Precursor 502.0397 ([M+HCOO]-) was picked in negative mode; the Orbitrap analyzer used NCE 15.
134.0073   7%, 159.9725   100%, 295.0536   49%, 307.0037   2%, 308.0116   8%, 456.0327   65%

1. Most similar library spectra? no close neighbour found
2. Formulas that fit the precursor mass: C22H17Cl2N3O2S (-0.8 ppm), C21H8F5N5S (-1.2 ppm), C10H17Cl2F3N7O4P (+1.4 ppm); 189 CHNOPSFCl formulas within 5 ppm
3. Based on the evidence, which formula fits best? C22H17Cl2N3O2S
4. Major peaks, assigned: 456.0327 C22H16Cl2N3O2S-; 159.9725 C6H4Cl2N-; 134.0073 C7H4NS-
5. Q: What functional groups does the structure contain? urea; benzene ring; thiazole; aryl chloride
6. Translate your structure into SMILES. Cc1cc(OCc2nc3ccccc3s2)ccc1NC(=O)Nc1ccc(Cl)c(Cl)c1
7. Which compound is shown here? diflapolin
